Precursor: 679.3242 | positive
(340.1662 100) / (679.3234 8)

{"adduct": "[2M+H]+", "formula": "C19H21N3O3", "fragments": "340.1662 C19H22N3O3+", "instrument": "Bruker timsTOF Pro 2", "collision_energy": "20 eV", "ccs": "244.1"}
